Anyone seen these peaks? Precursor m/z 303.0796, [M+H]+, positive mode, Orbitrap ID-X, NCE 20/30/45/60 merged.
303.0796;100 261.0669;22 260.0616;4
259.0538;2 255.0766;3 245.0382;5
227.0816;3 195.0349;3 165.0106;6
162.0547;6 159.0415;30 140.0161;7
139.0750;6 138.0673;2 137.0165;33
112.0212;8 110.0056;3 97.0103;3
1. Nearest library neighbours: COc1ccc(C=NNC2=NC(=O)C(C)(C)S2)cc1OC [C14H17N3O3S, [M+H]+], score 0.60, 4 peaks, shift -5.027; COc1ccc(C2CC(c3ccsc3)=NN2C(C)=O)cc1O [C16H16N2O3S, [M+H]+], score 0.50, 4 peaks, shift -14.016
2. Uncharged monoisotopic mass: 302.0725
3. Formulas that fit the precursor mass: C15H14N2O3S (-0.6 ppm), C11H17ClF2O5 (-3.1 ppm), C10H14F4N2O2S (+3.7 ppm), C10H17F3N2OS2 (-3.7 ppm), C8H11FN8O2S (+4.5 ppm); 30 CHNOPSFCl formulas within 5 ppm
4. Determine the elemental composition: C15H14N2O3S
5. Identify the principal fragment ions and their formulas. 260.0616 C13H12N2O2S+, 245.0382 C12H9N2O2S+, 139.0750 C8H11O2+, 137.0165 C6H5N2S+
6. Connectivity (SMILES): COc1ccc(Nc2nc(-c3ccoc3)cs2)c(OC)c1
